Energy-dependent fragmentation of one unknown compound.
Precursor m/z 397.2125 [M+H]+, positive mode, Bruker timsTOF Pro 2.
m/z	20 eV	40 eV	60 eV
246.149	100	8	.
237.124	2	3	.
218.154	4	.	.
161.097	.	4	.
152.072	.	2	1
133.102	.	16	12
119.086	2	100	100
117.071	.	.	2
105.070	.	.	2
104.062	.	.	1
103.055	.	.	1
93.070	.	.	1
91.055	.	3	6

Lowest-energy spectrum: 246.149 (C15H20NO2+) on top. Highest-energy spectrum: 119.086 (C9H11+) on top.
Fragments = 246.149 C15H20NO2+; 133.102 C10H13+; 119.086 C9H11+
Formula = C23H28N2O4
Smiles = CCN(CC(=O)Nc1ccc2c(c1)OCCO2)C(=O)CCc1ccc(C)cc1C
